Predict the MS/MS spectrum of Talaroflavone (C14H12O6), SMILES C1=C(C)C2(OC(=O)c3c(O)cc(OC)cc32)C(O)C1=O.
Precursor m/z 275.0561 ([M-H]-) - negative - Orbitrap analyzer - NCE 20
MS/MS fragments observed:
(195.066, 12), (203.035, 4), (203.071, 11), (204.042, 5), (216.042, 4), (218.058, 63), (219.065, 28), (231.065, 100), (247.060, 19), (257.044, 4), (275.055, 76)
